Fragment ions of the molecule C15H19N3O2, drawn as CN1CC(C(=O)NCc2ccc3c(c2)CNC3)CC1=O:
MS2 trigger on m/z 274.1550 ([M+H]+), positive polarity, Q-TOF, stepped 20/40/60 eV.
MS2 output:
major, over 30%: 117.058 [C8H7N+], 132.081 [C9H10N+], 274.155 [C15H20N3O2+] | moderate, 5 to 30%: 105.070 [C8H9+], 115.055 [C9H7+], 130.065 [C9H8N+], 131.073 [C9H9N+], 231.113 [C13H15N2O2+] | minor, up to 5%: 79.054, 89.039 [C7H5+], 90.047 [C7H6+], 93.058 [C6H7N+]
